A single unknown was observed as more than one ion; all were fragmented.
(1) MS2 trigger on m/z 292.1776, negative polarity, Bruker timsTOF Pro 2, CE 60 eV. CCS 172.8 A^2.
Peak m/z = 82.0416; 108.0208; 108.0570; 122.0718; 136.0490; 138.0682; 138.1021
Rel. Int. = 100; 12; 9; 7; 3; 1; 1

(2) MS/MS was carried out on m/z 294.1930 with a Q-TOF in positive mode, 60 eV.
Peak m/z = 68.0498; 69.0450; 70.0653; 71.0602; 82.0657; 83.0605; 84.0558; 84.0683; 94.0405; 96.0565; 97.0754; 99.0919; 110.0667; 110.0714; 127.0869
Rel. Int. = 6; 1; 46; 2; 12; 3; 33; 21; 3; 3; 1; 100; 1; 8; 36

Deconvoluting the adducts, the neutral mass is 293.1849 from 292.1776 as [M-H]-; 293.1857 from 294.1930 as [M+H]+.
Which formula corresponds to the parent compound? C14H23N5O2. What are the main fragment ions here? from the [M+H]+ precursor, 127.0869 C6H11N2O+, 99.0919 C5H11N2+, 84.0683 C4H8N2+, 84.0558 C3H6N3+, 70.0653 C4H8N+. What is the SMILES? CCC(C)n1nccc1NC(=O)C(C)N1CCNC(=O)C1. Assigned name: N-[1-(butan-2-yl)-1H-pyrazol-5-yl]-2-(3-oxopiperazin-1-yl)propanamide.
